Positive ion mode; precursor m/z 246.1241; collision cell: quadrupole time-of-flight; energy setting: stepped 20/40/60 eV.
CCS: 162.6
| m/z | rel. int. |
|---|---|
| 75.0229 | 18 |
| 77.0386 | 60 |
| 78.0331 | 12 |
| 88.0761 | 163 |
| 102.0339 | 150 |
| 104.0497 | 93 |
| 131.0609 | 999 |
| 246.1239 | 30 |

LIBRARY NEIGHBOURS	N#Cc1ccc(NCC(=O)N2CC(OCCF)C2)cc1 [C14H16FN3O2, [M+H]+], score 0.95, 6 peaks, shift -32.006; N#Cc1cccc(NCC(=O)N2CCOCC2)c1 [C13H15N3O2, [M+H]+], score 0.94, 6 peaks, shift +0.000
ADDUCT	[M+H]+
CANDIDATE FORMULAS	C13H15N3O2 (+1.6 ppm), C12H20ClNO2 (-5.8 ppm), C7H17F2N3O4 (-7.7 ppm); 10 CHNOPSFCl formulas within 10 ppm
FORMULA	C13H15N3O2
DIAGNOSTIC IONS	77.0386 = phenyl
GROUPS	amide; aniline nitrogen; nitrile; benzene ring; morpholine
NAME	4-{[2-(morpholin-4-yl)-2-oxoethyl]amino}benzonitrile
SMILES	N#Cc1ccc(NCC(=O)N2CCOCC2)cc1
